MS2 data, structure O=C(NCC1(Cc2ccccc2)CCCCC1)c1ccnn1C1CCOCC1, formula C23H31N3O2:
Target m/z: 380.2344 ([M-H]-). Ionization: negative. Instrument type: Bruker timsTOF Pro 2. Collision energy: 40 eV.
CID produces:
67.031:100 124.077:67 151.087:5 296.178:64 312.173:2 380.235:4
